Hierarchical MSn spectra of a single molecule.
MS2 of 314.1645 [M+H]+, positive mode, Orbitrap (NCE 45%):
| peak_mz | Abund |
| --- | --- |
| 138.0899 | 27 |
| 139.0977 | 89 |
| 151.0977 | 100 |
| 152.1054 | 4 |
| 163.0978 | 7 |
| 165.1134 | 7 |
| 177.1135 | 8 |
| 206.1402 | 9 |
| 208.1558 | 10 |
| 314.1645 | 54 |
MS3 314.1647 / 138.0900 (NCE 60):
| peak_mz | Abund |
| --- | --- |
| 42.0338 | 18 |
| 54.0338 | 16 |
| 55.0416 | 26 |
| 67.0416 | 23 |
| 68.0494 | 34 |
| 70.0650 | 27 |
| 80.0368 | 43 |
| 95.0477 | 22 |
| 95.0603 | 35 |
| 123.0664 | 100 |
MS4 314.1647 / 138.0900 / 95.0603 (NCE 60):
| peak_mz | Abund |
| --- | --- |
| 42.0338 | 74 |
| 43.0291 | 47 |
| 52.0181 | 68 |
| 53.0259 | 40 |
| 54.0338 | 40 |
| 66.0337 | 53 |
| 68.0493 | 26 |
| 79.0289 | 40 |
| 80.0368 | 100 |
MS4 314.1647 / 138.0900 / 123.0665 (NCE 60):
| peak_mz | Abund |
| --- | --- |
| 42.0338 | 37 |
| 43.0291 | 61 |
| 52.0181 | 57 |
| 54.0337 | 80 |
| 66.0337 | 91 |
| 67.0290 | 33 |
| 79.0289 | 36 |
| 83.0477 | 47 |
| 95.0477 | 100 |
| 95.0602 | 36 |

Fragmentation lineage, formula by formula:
C13H24N5O2S+, minus C7H14NO2S gives C6H10N4+, minus CH3N2 gives C5H7N2+
C13H24N5O2S+, minus C7H14NO2S gives C6H10N4+, minus CH3 gives C5H7N4+
- Molecular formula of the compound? C13H23N5O2S
- Structure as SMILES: CCCS(=O)(=O)N1CCN(c2cc(N(C)C)cnn2)CC1
